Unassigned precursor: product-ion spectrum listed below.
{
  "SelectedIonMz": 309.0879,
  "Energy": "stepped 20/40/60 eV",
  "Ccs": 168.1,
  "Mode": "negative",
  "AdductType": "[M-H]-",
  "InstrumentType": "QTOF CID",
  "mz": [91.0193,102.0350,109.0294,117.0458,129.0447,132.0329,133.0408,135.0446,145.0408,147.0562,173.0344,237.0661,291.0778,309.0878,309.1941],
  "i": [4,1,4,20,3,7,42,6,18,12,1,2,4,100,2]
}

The [M-H]- assignment implies a neutral mass of 309.0879 + 1.0073 = 310.0952 Da.
Even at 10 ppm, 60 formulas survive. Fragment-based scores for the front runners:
C17H14N2O4 -0.6 ppm, 100%
C12H15ClN6O2 +2.2 ppm, 100%
C11H15N6O3P +2.7 ppm, 100%
Tie-break: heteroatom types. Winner C17H14N2O4 (-0.6 ppm, RDBE 12); runner-up C12H15ClN6O2 needs more element kinds.
Diagnostic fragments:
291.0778 C17H11N2O3-, loss of water (H2O)
147.0562 C8H7N2O-, loss of C9H6O3
145.0408 C8H5N2O-, loss of C9H8O3
135.0446 C8H7O2-, loss of C9H6N2O2
133.0408 C7H5N2O-, loss of C10H8O3
132.0329 C7H4N2O-, loss of C10H9O3
117.0458 C7H5N2-, loss of C10H8O4
109.0294 C6H5O2-, loss of C11H8N2O2
91.0193 C6H3O-, loss of C11H10N2O3
Hence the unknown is O=C1CN(C(=O)c2cccc3c2OCCO3)c2ccccc2N1, corresponding to C17H14N2O4.
